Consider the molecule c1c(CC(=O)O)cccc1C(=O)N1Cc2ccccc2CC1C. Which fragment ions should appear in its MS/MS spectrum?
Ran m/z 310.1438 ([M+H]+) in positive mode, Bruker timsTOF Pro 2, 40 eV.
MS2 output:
big peaks (above 30% of base peak):
163.040 [C9H7O3+]; 131.087 [C10H11+]
mid-size peaks (5-30%):
135.045 [C8H7O2+]; 129.071 [C10H9+]; 119.050 [C8H7O+]; 116.063 [C9H8+]; 91.055 [C7H7+]; 89.039 [C7H5+]; 79.055 [C6H7+]
small peaks (below 5%):
117.034 [C8H5O+]; 107.050 [C7H7O+]; 77.039 [C6H5+]
